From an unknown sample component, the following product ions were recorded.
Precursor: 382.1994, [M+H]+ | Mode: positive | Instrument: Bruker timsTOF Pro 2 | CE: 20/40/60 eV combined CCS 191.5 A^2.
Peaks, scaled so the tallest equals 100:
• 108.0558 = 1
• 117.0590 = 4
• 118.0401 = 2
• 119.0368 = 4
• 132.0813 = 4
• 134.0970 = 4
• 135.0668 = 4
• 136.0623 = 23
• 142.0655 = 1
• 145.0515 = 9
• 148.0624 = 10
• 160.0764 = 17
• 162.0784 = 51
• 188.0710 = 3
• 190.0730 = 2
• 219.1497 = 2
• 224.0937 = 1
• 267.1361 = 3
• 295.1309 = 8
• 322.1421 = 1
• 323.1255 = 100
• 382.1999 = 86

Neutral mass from [M+H]+: 382.1994 - 1.0073 = 381.1921 Da.
Mass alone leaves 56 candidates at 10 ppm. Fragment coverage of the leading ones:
C19H23N7O2 +2.1 ppm, 98%
C19H31N3OS2 +3.3 ppm, 58%
C24H25F2NO +4.5 ppm, 56%
C14H23F4N7O +5.5 ppm, 62%
C18H27N3O6 +5.6 ppm, 55%
Highest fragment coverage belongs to C19H23N7O2, which deviates by +2.1 ppm and has RDBE 12.
The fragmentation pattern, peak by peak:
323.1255 C16H15N6O2+, loss of C3H9N
295.1309 C15H15N6O+, loss of C4H9NO
162.0784 C7H8N5+, loss of C12H16N2O2
160.0764 C10H10NO+, loss of C9H14N6O
148.0624 C6H6N5+, loss of C13H18N2O2
145.0515 C7H5N4+, loss of C12H19N3O2
136.0623 C5H6N5+, loss of C14H18N2O2; protonated adenine
119.0368 C5H3N4+, loss of C14H21N3O2
117.0590 C8H7N+, loss of C11H17N6O2
These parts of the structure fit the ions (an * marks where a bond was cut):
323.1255 *C(=O)c1cc(NC(=O)C(C)n2cnc3c(N)ncnc32)ccc1C
295.1309 *c1cc(NC(=O)C(C)n2cnc3c(N)ncnc32)ccc1C
162.0784 *C(C)n1cnc2c(N)ncnc21
148.0624 *C(*)n1cnc2c(N)ncnc21
On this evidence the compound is 5-[2-(6-amino-9H-purin-9-yl)propanamido]-2-methyl-N-(propan-2-yl)benzamide (C19H23N7O2), SMILES Cc1ccc(NC(=O)C(C)n2cnc3c(N)ncnc32)cc1C(=O)NC(C)C.
